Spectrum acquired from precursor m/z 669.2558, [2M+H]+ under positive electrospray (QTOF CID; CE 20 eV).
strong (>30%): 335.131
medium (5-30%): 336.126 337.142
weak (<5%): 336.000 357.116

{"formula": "C16H16F2N4O2", "fragments": "335.131 C16H17F2N4O2+", "rdbe": "10"}
